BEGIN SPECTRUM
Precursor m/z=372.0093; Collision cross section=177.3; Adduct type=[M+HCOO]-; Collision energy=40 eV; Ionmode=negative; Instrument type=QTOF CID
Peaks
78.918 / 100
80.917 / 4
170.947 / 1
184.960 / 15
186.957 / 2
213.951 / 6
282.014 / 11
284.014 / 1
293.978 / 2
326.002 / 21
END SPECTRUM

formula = C13H14BrNO4
fragments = 326.002 C13H13BrNO4-, 282.014 C12H13BrNO2-, 213.951 C7H5BrNO2-, 184.960 C7H6BrO-, 78.918 Br-
neutral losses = CH2O2 (formic acid from the adduct) to 326.002
diagnostic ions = 78.918 = bromide
name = 1-(4-bromo-2-methoxybenzoyl)pyrrolidine-3-carboxylic acid
smiles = Brc1ccc(C(=O)N2CCC(C(=O)O)C2)c(OC)c1
